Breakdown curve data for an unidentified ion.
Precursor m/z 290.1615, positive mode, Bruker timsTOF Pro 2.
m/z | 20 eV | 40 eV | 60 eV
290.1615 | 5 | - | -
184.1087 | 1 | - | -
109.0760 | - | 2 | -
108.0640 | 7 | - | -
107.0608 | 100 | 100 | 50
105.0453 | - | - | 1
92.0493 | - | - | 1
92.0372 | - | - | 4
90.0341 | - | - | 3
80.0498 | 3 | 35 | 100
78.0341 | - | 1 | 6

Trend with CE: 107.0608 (C6H7N2+) dominant early, 80.0498 (C5H6N+) dominant late.
1. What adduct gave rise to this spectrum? [M+H]+
2. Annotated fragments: 107.0608 C6H7N2+, 80.0498 C5H6N+
3. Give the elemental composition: C14H19N5O2
4. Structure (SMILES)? Cc1noc(C2CN(Cc3cccnc3N)CC(C)O2)n1
